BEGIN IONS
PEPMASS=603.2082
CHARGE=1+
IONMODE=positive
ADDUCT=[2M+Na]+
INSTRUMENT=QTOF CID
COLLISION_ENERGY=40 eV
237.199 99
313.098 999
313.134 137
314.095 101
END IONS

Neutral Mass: 290.1089
Formula: C15H18N2O2S
